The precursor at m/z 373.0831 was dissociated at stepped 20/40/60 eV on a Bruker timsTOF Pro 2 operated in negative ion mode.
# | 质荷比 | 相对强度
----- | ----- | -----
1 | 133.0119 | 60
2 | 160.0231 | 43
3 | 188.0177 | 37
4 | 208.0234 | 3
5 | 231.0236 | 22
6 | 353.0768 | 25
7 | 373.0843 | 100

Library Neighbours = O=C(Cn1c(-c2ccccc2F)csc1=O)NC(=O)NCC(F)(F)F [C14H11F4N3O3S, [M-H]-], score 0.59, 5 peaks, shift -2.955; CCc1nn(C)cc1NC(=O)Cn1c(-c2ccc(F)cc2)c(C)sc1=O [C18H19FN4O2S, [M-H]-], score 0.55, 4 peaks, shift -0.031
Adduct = [M-H]-
Formula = C19H16F2N2O2S
Precursor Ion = C19H15F2N2O2S-
Fragments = 353.0768 C19H14FN2O2S-; 188.0177 C10H6NOS-; 160.0231 C9H6NS-
Name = 2-[4-(2-fluorophenyl)-2-oxo-2,3-dihydro-1,3-thiazol-3-yl]-N-[2-(4-fluorophenyl)ethyl]acetamide
Smiles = O=C(Cn1c(-c2ccccc2F)csc1=O)NCCc1ccc(F)cc1
